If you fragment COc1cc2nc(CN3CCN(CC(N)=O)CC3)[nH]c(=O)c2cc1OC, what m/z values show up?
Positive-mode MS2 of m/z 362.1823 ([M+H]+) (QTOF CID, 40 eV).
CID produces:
70.065,0.02
83.061,0.04
97.077,0.12
98.085,1.00
111.092,0.53
113.072,0.02
141.091,0.05
156.114,0.66
189.066,0.04
190.050,0.02
207.078,0.03
219.077,0.13
262.119,0.03
